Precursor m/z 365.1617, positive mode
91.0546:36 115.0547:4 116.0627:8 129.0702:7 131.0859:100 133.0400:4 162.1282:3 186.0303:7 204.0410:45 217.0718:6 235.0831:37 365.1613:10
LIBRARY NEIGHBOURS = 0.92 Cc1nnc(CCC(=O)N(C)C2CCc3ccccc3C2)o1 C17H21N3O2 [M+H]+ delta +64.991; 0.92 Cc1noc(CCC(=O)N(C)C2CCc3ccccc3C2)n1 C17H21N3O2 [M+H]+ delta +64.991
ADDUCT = [M+H]+
FORMULA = C20H20N4O3
FRAGMENTS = 235.0831 C10H11N4O3+; 204.0410 C9H6N3O3+; 131.0859 C10H11+; 116.0627 C9H8+; 91.0546 C7H7+
SMILES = Cc1cc(C(=O)N(C)C2CCc3ccccc3C2)nc2nc(O)[nH]c(=O)c12
INSTRUMENT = Bruker timsTOF Pro 2
COLLISION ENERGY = 20/40/60 eV combined
CCS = 186.5
